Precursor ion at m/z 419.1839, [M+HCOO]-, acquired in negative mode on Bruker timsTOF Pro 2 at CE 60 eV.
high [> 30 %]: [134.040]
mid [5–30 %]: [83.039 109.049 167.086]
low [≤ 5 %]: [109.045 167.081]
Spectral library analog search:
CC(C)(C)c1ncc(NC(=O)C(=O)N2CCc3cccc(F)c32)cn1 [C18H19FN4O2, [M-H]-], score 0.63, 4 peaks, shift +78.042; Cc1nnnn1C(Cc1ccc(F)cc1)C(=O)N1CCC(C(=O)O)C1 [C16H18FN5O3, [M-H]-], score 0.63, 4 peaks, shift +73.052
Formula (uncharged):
C18H23FN6O2
Proposed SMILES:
Cc1nnnn1C(Cc1ccc(F)cc1)C(=O)N1CCC(CC(N)=O)CC1
